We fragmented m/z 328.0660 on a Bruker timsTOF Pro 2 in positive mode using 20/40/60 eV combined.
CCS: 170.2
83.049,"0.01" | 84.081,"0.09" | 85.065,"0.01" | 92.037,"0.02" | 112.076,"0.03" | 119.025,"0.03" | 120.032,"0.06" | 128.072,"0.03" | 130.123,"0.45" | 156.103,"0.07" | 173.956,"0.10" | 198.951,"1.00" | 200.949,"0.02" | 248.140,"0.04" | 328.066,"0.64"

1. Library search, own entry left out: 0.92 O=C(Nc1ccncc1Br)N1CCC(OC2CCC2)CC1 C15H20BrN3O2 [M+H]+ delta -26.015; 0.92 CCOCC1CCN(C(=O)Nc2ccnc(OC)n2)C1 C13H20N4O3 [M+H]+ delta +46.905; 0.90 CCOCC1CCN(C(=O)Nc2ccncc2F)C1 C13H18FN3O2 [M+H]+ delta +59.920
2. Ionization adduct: [M+H]+
3. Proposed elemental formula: C13H18BrN3O2
4. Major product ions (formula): 198.951 C6H4BrN2O+; 130.123 C7H16NO+; 84.081 C5H10N+
5. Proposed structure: CCOCC1CCN(C(=O)Nc2ccncc2Br)C1
